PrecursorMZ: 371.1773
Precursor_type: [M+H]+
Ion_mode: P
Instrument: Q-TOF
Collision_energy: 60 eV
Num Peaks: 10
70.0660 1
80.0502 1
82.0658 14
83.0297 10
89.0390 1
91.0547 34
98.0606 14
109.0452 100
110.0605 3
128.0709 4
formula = C21H23FN2O3
smiles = O=C(O)C1CCC(C(=O)N(Cc2ccccc2)Cc2ccc(F)cc2)CN1
